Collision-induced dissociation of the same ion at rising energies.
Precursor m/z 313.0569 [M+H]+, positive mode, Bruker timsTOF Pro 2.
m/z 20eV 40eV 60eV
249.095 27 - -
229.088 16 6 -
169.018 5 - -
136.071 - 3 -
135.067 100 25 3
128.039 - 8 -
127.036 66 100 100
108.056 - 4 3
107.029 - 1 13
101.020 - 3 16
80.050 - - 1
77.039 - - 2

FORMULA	C12H10F2N4O2S
SMILES	Cc1n[nH]c(NS(=O)(=O)Cc2ccc(F)cc2F)c1C#N
